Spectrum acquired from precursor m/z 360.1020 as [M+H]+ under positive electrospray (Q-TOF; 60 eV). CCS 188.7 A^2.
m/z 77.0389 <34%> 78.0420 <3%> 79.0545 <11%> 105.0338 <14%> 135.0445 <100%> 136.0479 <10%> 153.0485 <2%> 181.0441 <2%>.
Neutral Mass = 359.0940
Candidate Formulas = C13H20ClF2NO6 (0.0 ppm), C17H17N3O4S (+2.1 ppm), C9H13F4N7O4 (-5.0 ppm), C9H16ClF2N7O4 (+7.5 ppm); 103 CHNOPSFCl formulas within 10 ppm
Formula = C17H17N3O4S
Smiles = O=C(Cc1csc(N2CCCC2=O)n1)NCc1ccc2c(c1)OCO2
